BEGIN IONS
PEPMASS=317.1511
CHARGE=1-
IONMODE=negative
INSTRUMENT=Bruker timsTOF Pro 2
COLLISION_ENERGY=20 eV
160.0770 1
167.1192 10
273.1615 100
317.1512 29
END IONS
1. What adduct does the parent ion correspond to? [M-H]-
2. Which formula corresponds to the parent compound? C17H22N2O4
3. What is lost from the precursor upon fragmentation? CO2 (carbon dioxide) to 273.1615
4. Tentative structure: O=C(O)c1cccc2c1OCCN(CC(=O)N1CCCCC1)C2
